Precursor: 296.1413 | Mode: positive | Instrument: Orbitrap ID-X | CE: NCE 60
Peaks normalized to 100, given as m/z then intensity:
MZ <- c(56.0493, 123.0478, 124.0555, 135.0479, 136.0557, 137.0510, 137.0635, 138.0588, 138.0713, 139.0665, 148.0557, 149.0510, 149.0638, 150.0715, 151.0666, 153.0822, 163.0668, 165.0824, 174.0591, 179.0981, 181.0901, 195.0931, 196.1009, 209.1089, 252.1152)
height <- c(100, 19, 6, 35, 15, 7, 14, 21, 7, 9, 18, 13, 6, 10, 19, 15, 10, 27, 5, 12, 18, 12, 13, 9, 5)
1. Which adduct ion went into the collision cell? [M+H]+
2. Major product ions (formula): 165.0824 C9H10FN2+; 138.0588 C7H7FN2+; 135.0479 C8H6FN+; 123.0478 C7H6FN+; 56.0493 C3H6N+
3. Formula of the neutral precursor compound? C14H18FN3O3
4. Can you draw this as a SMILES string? NCC1CN(c2ccc(N3CCOCC3)c(F)c2)C(=O)O1
